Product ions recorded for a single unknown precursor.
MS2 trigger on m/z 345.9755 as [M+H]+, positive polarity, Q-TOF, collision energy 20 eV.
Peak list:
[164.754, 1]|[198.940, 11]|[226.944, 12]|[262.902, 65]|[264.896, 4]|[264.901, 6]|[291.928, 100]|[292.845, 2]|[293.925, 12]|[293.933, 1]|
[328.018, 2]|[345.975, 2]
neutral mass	344.9670
precursor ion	C12H13BrNO4S+
fragments	291.928 C8H7BrNO4S+, 262.902 C7H4BrO4S+, 198.940 C7H4BrO2+
formula	C12H12BrNO4S
rdbe	7
groups	carboxylic acid; sulfonamide; benzene ring; aryl bromide
smiles	O=C(O)c1ccc(S(=O)(=O)N2CC=CCC2)cc1Br
name	2-bromo-4-(1,2,3,6-tetrahydropyridine-1-sulfonyl)benzoic acid
